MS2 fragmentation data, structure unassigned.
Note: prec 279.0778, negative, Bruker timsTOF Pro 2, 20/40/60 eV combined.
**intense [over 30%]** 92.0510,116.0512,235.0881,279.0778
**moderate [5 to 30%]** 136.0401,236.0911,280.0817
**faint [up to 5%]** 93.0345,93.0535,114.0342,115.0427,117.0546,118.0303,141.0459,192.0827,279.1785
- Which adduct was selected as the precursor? [M-H]-
- Which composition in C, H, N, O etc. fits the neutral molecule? C16H12N2O3
- So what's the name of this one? 4-(1H-indole-7-amido)benzoic acid
- Structure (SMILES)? O=C(O)c1ccc(NC(=O)c2cccc3cc[nH]c23)cc1
